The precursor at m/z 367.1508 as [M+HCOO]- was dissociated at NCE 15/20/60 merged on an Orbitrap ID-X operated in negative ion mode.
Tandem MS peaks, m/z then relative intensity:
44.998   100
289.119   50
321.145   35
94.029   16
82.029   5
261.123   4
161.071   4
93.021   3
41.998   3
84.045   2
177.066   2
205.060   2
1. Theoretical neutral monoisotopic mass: 322.1529
2. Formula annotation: C16H22N2O5
3. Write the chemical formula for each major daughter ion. 321.145 C16H21N2O5-; 289.119 C15H17N2O4-; 261.123 C14H17N2O3-; 94.029 C5H4NO-; 44.998 CHO2-
4. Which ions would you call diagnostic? 41.998 = cyanate
5. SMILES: COC(=O)CCCNC(=O)c1ccnc(OC2CCOCC2)c1
